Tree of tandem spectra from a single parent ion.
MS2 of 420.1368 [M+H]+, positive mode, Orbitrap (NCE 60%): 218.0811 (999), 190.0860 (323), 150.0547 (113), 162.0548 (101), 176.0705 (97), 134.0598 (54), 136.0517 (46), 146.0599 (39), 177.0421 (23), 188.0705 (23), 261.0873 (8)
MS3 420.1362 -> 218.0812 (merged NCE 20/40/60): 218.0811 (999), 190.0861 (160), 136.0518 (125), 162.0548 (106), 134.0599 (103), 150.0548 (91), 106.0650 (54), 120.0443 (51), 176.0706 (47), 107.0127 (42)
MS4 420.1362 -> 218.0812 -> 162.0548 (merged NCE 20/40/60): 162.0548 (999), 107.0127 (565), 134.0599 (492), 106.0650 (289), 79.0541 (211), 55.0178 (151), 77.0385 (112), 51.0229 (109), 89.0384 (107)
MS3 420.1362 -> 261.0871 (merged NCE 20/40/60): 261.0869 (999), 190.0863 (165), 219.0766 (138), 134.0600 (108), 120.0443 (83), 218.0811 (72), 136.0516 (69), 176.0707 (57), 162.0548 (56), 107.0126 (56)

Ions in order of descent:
C20H20F2N3O5+ -(C8H8F2N2O2)-> C12H12NO3+ -(C3H4O)-> C9H8NO2+
C20H20F2N3O5+ -(C7H7F2NO)-> C13H13N2O4+
formula	C20H19F2N3O5
smiles	c1c(N2CC(NC(=O)Nc3ccc(OC(F)F)cc3)CC2=O)ccc2c1OCCO2
